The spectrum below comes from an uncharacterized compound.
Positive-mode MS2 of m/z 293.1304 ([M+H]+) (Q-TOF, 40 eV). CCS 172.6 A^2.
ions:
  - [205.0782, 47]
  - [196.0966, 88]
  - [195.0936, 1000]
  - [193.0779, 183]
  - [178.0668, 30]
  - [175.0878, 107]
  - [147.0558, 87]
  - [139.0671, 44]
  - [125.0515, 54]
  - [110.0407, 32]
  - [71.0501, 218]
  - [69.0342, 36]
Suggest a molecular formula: C15H17FN2O3. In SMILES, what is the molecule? O=C(Nc1ccc(N2CCCC2=O)c(F)c1)C1CCCO1.
